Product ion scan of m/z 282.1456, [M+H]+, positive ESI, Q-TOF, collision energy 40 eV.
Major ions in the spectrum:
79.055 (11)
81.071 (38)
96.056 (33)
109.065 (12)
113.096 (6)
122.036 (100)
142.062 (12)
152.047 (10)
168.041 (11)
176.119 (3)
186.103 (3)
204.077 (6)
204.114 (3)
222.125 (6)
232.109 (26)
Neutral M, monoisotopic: 281.1376. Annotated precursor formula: C13H20N3O4+. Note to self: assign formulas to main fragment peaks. 122.036 C5H4N3O+, 96.056 C4H6N3+, 81.071 C6H9+. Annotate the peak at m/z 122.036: C5H4N3O+. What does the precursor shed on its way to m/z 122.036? C8H16O3. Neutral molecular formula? C13H19N3O4. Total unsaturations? 6. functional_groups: carboxylic acid, amide, methoxy, pyrazole. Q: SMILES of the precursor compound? COC1(C(=O)Nc2ccn(CC(=O)O)n2)CCCCC1.
